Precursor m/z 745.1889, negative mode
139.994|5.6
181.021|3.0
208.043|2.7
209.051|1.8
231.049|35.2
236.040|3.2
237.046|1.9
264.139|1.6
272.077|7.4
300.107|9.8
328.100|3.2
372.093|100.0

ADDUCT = [2M-H]-
NEUTRAL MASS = 373.0984
FORMULA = C19H19NO5S
FRAGMENTS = 300.107 C17H18NO2S-, 231.049 C13H11O2S-, 139.994 C6H4O2S-
SMILES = O=C(O)C1CCCN1C(=O)c1ccc(S(=O)(=O)Cc2ccccc2)cc1
NAME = (2R)-1-(4-phenylmethanesulfonylbenzoyl)pyrrolidine-2-carboxylic acid
INSTRUMENT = Bruker timsTOF Pro 2
COLLISION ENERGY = stepped 20/40/60 eV
CCS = 254.1
